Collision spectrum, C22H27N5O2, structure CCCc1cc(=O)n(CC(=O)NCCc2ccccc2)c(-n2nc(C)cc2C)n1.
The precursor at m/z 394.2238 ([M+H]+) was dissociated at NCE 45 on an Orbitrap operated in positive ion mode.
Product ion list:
273.135;4 <C14H17N4O2+>, 247.155;3 <C13H19N4O+>, 245.139;19 <C13H17N4O+>, 233.139;100 <C12H17N4O+>, 137.071;5 <C7H9N2O+>, 134.096;7 <C9H12N+>, 117.070;9, 109.076;44 <C6H9N2+>, 105.070;19 <C8H9+>, 97.076;12 <C5H9N2+>, 91.054;3 <C7H7+>
